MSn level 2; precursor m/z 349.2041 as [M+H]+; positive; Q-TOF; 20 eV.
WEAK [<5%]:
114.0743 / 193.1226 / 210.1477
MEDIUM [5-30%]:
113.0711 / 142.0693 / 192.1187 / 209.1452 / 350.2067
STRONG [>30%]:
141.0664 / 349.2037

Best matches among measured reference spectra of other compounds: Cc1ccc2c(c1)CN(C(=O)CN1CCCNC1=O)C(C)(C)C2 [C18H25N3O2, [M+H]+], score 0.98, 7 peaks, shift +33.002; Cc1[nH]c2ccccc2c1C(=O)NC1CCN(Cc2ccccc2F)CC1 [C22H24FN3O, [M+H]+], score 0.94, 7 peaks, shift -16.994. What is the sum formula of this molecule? C18H25FN4O2. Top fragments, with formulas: 209.1452 C12H18FN2+; 141.0664 C6H9N2O2+; 113.0711 C5H9N2O+. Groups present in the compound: amide, aniline nitrogen, urea, benzene ring, piperidine, aryl fluoride. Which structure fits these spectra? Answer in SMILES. Cc1cc(F)ccc1N1CCCC(NC(=O)CN2CCCNC2=O)C1.
